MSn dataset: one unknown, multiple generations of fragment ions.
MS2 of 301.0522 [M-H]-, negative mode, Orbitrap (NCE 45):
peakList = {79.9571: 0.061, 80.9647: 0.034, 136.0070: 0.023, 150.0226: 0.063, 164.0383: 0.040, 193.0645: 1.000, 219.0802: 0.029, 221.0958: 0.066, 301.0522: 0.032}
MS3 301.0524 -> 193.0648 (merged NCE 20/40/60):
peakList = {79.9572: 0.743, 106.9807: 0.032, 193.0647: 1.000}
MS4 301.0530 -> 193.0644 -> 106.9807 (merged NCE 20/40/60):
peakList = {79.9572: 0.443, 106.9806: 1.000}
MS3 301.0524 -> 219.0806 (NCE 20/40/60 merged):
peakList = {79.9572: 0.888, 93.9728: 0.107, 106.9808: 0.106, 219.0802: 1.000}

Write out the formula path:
C8H17N2O6S2- -(C2H4O3S)-> C6H13N2O3S- -(C4H10N2)-> C2H3O3S-
C8H17N2O6S2- -(H2O3S)-> C8H15N2O3S-
- Provide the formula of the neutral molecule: C8H18N2O6S2
- Structure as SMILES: O=S(=O)(O)CCN1CCN(CCS(=O)(=O)O)CC1
- What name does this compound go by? PIPES
